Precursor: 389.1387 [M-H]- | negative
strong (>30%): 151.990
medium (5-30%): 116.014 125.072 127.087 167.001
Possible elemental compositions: C19H23ClN4O3 (+0.3 ppm), C19H22F4O4 (+1.4 ppm), C15H24FN4O5P (-2.2 ppm); 71 CHNOPSFCl formulas within 5 ppm. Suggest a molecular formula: C19H23ClN4O3. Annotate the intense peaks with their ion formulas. 167.001 C7H4ClN2O-, 151.990 C7H3ClNO-, 127.087 C6H11N2O-, 125.072 C6H9N2O-, 116.014 C7H2NO-. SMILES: CN(CC(=O)NC1CC1)C(=O)C1CCN(c2noc3ccc(Cl)cc23)CC1. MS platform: Orbitrap ID-X. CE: 60% (normalized).
